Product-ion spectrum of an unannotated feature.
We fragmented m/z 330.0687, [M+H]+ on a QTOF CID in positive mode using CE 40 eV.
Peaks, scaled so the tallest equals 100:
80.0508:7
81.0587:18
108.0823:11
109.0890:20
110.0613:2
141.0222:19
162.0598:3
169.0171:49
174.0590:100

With [M+H]+ as the ion type, we get M = 330.0687 - 1.0073 = 329.0614.
Mass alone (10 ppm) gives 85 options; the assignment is C13H16ClN3O3S, error +4.1 ppm, RDBE 7.
Candidate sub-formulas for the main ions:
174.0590 C7H12NO2S+, loss of C6H5ClN2O
169.0171 C7H6ClN2O+, loss of C6H11NO2S
141.0222 C6H6ClN2+, loss of C7H11NO3S
109.0890 C7H11N+, loss of C6H6ClN2O3S
108.0823 C7H10N+, loss of C6H7ClN2O3S
81.0587 C5H7N+, loss of C8H10ClN2O3S
80.0508 C5H6N+, loss of C8H11ClN2O3S
Cleaved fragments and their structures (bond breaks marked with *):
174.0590 *CN1CC2CCS(=O)(=O)C2C1
169.0171 *CC(=O)Nc1ccc(Cl)cn1
80.0508 *c1ccc(*)nc1
Formula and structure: C13H16ClN3O3S; C12CCS(=O)(=O)C1CN(CC(=O)Nc1ccc(Cl)cn1)C2
